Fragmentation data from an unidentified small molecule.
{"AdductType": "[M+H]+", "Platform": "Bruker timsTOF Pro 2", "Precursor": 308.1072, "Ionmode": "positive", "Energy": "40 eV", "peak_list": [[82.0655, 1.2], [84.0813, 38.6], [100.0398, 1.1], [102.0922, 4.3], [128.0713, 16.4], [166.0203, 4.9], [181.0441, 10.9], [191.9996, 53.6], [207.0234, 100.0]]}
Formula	C14H17N3O3S
Smiles	COc1cccc2sc(NC(=O)N3CCC(O)CC3)nc12
Name	4-hydroxy-N-(4-methoxy-1,3-benzothiazol-2-yl)piperidine-1-carboxamide
